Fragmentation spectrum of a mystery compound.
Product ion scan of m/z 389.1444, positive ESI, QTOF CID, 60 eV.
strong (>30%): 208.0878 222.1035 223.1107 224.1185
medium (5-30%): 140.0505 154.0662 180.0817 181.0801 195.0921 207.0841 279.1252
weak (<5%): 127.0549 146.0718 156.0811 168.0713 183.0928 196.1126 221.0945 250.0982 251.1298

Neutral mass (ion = [M+H]+): 389.1444 - 1.0073 = 388.1371 Da.
Of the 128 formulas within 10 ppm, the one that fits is C22H20N4OS (+3.5 ppm, RDBE 15).
Interpreting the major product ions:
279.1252 C16H15N4O+, loss of C6H6S
251.1298 C15H15N4+, loss of C7H6OS
250.0982 C15H12N3O+, loss of C7H9NS
224.1185 C14H14N3+, loss of C8H7NOS
222.1035 C14H12N3+, loss of C8H9NOS
208.0878 C13H10N3+, loss of C9H11NOS
146.0718 C8H8N3+, loss of C14H13NOS
These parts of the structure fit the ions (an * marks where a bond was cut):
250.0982 *C(=O)c1cc(-c2ccccc2)nc2c1c(C)nn2C
224.1185 *c1cc(-c2ccccc2)nc2c1c(C)nn2C
222.1035 *c1cc(-c2ccccc2)nc2c1c(C)nn2C
146.0718 *c1cc(*)c2c(C)nn(C)c2n1
In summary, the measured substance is Cc1nn(C)c2nc(-c3ccccc3)cc(C(=O)N3CCc4sccc4C3)c12, of composition C22H20N4OS.
